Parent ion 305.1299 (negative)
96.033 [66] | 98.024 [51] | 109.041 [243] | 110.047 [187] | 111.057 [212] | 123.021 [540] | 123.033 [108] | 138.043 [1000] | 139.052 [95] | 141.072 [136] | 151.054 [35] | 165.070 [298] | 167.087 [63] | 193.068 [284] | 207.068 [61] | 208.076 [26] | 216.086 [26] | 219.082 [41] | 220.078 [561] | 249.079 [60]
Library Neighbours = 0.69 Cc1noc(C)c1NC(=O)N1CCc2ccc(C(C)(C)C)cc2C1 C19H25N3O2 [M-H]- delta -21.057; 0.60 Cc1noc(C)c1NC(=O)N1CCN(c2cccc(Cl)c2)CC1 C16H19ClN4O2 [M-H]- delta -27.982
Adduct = [M-H]-
Formula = C19H18N2O2
Precursor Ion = C19H17N2O2-
Fragments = 193.068 C14H9O-, 165.070 C13H9-, 141.072 C11H9-, 138.043 C6H6N2O2-, 123.021 C5H3N2O2-, 111.057 C5H7N2O-, 110.047 C5H6N2O-, 109.041 C5H5N2O-
Rdbe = 12
Smiles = Cc1noc(C)c1NC(=O)C1CC1c1cccc2ccccc12
Instrument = Bruker timsTOF Pro 2
Collision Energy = 40 eV
Ccs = 178.1
